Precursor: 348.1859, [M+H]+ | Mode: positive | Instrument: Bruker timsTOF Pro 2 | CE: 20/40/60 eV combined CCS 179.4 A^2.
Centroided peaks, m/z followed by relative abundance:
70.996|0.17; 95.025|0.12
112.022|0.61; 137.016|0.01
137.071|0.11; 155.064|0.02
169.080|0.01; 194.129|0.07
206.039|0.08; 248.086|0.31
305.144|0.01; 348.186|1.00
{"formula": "C17H25N5OS", "smiles": "C1CN(Cc2csc(C)n2)CCCN1C(=O)c1ccnn1CCC"}
